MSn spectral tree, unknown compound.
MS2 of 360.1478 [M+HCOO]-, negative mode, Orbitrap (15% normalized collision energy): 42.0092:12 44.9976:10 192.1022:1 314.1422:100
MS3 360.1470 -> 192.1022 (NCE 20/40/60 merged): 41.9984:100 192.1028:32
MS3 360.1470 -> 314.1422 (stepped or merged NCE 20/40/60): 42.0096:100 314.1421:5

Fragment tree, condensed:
C17H19FN5O3- -(CH2O2)-> C16H17FN5O-
{"formula": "C16H18FN5O", "smiles": "CCCCn1nnnc1NCc1ccc(-c2ccc(F)cc2)o1", "name": "1-butyl-N-{[5-(4-fluorophenyl)furan-2-yl]methyl}-1H-tetrazol-5-amine"}
